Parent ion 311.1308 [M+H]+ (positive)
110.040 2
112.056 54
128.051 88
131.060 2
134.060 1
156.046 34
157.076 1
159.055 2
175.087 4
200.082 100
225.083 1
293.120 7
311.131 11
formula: C17H15FN4O
neutral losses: H2O (water) to 293.120
smiles: Cc1cc(NC(=O)c2ccc(F)c(C)n2)n(-c2ccccc2)n1
instrument: Orbitrap ID-X
collision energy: 45% (normalized)
